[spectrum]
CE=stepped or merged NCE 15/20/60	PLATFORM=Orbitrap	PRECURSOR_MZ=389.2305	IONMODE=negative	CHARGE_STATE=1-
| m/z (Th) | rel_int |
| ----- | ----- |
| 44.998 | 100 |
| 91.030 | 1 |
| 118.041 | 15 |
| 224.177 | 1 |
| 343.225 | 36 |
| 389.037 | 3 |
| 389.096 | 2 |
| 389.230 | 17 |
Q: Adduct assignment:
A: [M+HCOO]-
Q: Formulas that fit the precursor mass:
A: C18H28N6O (-0.5 ppm), C10H30ClFN10 (-1.3 ppm), C23H30F2 (+2.1 ppm); 9 CHNOPSFCl formulas within 5 ppm
Q: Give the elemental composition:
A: C18H28N6O
Q: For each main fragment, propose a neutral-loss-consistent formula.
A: 343.225 C18H27N6O-; 118.041 C6H4N3-
Q: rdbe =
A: 8
Q: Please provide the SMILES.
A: CC(NC(=O)NC1CC(C)(C)NC(C)(C)C1)c1nnc2ccccn12
